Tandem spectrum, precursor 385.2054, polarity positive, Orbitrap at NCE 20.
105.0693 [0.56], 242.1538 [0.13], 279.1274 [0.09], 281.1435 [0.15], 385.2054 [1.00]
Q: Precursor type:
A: [M+H]+
Q: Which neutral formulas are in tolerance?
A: C21H28N4OS (-0.7 ppm), C21H34ClO2P (-1.0 ppm), C12H28N6O8 (+3.3 ppm), C19H35Cl2FO2 (-4.4 ppm); 33 CHNOPSFCl formulas within 5 ppm
Q: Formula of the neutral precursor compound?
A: C21H28N4OS
Q: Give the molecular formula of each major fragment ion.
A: 281.1435 C13H21N4OS+, 279.1274 C13H19N4OS+, 105.0693 C8H9+
Q: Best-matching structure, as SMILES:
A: c1(=O)cc(CN(Cc2ccc(C)cc2)CC(C)C)nc2sc(C(C)C)nn12
